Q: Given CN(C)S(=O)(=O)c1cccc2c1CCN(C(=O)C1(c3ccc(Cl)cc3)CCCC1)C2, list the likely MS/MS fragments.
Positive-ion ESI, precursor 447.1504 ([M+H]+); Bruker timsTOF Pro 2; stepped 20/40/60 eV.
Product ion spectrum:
103.055=0.05
117.071=0.03
125.016=0.22
178.079=0.04
179.064=0.18
192.095=0.05
227.064=0.05
447.152=1.00
